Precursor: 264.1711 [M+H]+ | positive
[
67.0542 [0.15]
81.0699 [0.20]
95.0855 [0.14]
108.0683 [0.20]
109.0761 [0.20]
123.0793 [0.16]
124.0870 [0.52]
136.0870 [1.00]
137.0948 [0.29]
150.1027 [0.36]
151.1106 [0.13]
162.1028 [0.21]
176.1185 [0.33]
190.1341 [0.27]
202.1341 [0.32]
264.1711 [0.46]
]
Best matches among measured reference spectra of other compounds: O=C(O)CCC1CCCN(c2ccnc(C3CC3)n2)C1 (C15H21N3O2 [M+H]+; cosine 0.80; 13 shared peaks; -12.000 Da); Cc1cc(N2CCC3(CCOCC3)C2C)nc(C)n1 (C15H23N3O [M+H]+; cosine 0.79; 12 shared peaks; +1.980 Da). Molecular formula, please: C14H21N3O2. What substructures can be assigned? carboxylic acid, piperidine, pyrimidine. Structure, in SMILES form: C(CC(=O)O)C1CCCN(c2cc(CC)ncn2)C1. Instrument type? Orbitrap ID-X. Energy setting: 60% (normalized).
